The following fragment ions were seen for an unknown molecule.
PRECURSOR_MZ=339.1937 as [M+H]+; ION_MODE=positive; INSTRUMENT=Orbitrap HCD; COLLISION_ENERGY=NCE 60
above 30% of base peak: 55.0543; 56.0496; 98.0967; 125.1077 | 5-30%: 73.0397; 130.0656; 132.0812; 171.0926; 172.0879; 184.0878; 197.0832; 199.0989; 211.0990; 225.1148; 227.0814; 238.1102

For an [M+H]+ ion, the uncharged species has mass 339.1937 - 1.0073 = 338.1864 Da.
Exam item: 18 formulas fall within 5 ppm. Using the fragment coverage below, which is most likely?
C15H31FN2OS2 +0.7 ppm, 82%
C18H22N6O +2.7 ppm, 100%
C10H26N8O3S +4.6 ppm, 86%
The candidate C18H22N6O wins on explained fragment intensity; error +2.7 ppm, RDBE 11.
Fragment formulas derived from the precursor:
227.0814 C11H9N5O+, loss of C7H14N
98.0967 C6H12N+, loss of C12H11N5O
56.0496 C3H6N+, loss of C15H17N5O
55.0543 C4H7+, loss of C14H16N6O
Assign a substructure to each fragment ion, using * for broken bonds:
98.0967 *N1CCC(C)CC1
The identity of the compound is Cc1cccc(Nc2nc3nonc3nc2N2CCC(C)CC2)c1C, formula C18H22N6O.
